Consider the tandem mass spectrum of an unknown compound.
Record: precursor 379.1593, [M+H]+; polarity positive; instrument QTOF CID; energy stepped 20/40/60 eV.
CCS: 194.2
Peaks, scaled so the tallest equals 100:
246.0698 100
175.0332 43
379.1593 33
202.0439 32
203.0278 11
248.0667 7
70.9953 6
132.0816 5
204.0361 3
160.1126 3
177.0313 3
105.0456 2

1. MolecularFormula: C21H22N4OS
2. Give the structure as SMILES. O=C(Cc1csc(-c2cccnc2)n1)NCCN1CCCc2ccccc21
